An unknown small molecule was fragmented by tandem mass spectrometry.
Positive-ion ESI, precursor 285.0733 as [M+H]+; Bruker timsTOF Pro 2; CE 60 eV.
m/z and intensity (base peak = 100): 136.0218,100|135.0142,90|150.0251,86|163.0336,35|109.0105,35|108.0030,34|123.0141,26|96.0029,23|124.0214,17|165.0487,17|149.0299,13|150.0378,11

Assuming [M+H]+, what neutral mass results? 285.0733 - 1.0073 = 284.0660 Da.
Formula: C12H16N2O2S2, +2.5 ppm, RDBE 6 (one of 46 candidates at 10 ppm).
MS2 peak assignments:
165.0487 C8H9N2S+, loss of C4H8O2S
163.0336 C8H7N2S+, loss of C4H10O2S
150.0251 C7H6N2S+, loss of C5H11O2S
136.0218 C7H6NS+, loss of C5H11NO2S
135.0142 C7H5NS+, loss of C5H12NO2S
Give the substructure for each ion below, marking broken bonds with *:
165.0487 *N(C)c1nc2ccccc2s1
163.0336 *N(C)c1nc2ccccc2s1
150.0251 *N(*)c1nc2ccccc2s1
136.0218 *c1nc2ccccc2s1
The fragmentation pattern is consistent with CC(CS(C)(=O)=O)N(C)c1nc2ccccc2s1, formula C12H16N2O2S2.
